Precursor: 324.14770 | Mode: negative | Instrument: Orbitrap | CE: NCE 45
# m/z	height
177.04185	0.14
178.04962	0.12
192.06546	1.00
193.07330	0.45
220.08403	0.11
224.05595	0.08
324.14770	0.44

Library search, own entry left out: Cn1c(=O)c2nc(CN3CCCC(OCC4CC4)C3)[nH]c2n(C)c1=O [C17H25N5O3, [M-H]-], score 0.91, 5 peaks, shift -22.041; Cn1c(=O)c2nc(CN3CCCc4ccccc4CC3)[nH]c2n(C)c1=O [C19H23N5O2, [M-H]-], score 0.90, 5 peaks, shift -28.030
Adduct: [M-H]-
Anyone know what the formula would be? C17H19N5O2
What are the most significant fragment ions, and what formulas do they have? 193.07330 C8H9N4O2-, 192.06546 C8H8N4O2-, 177.04185 C7H5N4O2-
In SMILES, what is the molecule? Cn1c(=O)c2[nH]c(CN3CCc4ccccc4C3)nc2n(C)c1=O
